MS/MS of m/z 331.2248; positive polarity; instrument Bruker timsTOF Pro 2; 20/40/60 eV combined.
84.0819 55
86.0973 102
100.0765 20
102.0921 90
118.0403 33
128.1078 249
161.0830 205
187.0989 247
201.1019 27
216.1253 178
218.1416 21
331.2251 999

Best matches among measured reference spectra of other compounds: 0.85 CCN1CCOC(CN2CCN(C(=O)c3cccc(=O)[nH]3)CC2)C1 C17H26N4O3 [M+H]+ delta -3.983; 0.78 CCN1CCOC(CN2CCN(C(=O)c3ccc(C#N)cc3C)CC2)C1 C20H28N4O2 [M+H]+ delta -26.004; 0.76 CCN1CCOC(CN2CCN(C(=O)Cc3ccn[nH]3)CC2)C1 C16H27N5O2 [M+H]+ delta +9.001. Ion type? [M+H]+. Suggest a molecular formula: C17H26N6O. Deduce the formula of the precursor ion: C17H27N6O+. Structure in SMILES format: CCN1CCOC(CN2CCN(c3nc(C)cc(C#N)n3)CC2)C1.
